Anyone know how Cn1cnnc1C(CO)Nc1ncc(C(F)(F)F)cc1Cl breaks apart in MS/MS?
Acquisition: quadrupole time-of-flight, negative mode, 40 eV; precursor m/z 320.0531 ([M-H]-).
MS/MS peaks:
strong (>30%): 171.0171 [C7H2F3N2-] 290.0427 [C10H8ClF3N5-]
medium (5-30%): 151.0105 159.0172 [C6H2F3N2-] 167.0348 185.0331 [C8H4F3N2-] 200.0439 227.0547
CCS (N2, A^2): 163.7
